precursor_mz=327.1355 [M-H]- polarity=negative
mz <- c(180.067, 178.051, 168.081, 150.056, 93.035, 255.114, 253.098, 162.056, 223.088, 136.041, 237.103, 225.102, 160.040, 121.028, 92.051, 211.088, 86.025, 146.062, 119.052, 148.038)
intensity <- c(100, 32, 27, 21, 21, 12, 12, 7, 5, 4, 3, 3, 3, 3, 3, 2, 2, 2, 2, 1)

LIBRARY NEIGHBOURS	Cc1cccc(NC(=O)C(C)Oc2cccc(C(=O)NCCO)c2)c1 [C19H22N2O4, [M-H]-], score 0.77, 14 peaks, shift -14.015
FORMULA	C18H20N2O4
SMILES	CC(Oc1cccc(C(=O)NCCO)c1)C(=O)Nc1ccccc1
NAME	N-(2-hydroxyethyl)-3-[1-(phenylcarbamoyl)ethoxy]benzamide
INSTRUMENT	Bruker timsTOF Pro 2
COLLISION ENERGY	40 eV
CCS	174.8
